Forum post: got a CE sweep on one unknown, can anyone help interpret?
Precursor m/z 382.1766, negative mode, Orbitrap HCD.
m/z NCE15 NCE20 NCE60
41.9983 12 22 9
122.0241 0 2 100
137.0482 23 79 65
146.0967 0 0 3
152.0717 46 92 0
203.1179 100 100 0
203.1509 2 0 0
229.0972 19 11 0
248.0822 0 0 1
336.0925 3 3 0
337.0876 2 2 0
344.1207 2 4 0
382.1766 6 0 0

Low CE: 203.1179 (C12H15N2O-) most intense. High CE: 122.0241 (C6H4NO2-) most intense.
adduct	[M-H]-
fragments	229.0972 C13H13N2O2-, 203.1179 C12H15N2O-, 152.0717 C8H10NO2-, 137.0482 C7H7NO2-, 122.0241 C6H4NO2-, 41.9983 CNO-
formula	C21H25N3O4
smiles	COc1ccc(NC(=O)NCC2CC(=O)N(c3ccc(C)cc3)C2)cc1OC
